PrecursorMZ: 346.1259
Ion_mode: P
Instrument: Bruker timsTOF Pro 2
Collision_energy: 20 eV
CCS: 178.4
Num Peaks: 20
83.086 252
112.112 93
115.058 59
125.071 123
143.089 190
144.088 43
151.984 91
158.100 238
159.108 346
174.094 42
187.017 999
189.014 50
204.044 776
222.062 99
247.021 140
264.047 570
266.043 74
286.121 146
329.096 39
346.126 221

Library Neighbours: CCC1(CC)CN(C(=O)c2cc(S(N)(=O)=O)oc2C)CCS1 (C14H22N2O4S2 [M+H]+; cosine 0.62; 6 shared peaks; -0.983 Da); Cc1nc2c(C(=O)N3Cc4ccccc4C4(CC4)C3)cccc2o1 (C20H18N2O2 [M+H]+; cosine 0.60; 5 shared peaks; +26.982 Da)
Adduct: [M+H]+
Candidate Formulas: C14H15N7O4 (+0.2 ppm), C14H23N3O3S2 (+1.6 ppm), C22H16FNO2 (+6.1 ppm), C13H26Cl2FN3S (-6.5 ppm), C16H19ClF3N3 (-9.7 ppm); 69 CHNOPSFCl formulas within 10 ppm
Formula: C14H23N3O3S2
Fragments: 264.047 C8H14N3O3S2+; 204.044 C6H10N3O3S+; 187.017 C6H7N2O3S+; 159.108 C8H17NS+; 83.086 C6H11+
Smiles: CCC1(CC)CN(S(=O)(=O)c2cc(C(N)=O)n(C)c2)CCS1
Name: 4-[(2,2-diethylthiomorpholin-4-yl)sulfonyl]-1-methyl-1H-pyrrole-2-carboxamide
